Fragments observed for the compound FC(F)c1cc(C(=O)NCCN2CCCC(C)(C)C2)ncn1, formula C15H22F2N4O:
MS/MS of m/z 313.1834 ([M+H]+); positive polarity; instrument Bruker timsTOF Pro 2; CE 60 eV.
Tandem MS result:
[129.0264/100[C5H3F2N2+] 156.0373/56[C6H4F2N3+] 109.0203/19 200.0633/9[C8H8F2N3O+] 106.0410/9 102.0157/8 182.0531/4[C8H6F2N3+] 157.0216/4[C6H3F2N2O+] 126.1281/3[C8H16N+] 114.1286/3[C7H16N+] 131.0420/3[C5H5F2N2+] 172.0689/3[C7H8F2N3+]]
Collision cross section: 174.9
